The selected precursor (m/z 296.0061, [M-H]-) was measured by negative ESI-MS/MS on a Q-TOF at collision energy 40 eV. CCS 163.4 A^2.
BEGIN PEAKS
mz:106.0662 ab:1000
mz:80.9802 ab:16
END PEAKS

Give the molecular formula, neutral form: C12H11NO4S2. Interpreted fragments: 106.0662 C7H8N-. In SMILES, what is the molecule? Cc1cccc(NS(=O)(=O)c2cc(C(=O)O)cs2)c1. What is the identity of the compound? 5-[(3-methylphenyl)sulfamoyl]thiophene-3-carboxylic acid.
